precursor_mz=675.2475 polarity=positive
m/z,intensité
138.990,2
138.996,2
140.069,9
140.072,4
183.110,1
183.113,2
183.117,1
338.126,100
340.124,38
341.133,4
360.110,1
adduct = [2M+H]+
formula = C16H20ClN3O3
precursor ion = C32H41Cl2N6O6+
smiles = CN1CCC(C(=O)NCCNC(=O)c2ccccc2Cl)CC1=O
instrument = Bruker timsTOF Pro 2
collision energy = 40 eV
ccs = 239.2
